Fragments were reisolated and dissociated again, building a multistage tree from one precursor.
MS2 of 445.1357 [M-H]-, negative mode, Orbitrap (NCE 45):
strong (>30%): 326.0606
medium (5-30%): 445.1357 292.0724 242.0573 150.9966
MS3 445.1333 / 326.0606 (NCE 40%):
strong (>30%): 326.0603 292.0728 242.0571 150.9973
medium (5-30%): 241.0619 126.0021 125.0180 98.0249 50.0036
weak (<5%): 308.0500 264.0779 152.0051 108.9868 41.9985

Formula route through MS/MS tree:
C24H21N4O3S-, minus C8H9N gives C16H12N3O3S-
Formula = C24H22N4O3S
Smiles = c12nc(NC(=O)c3cccc(N4C(=O)CCC4=O)c3)sc1CN(Cc1ccccc1)CC2
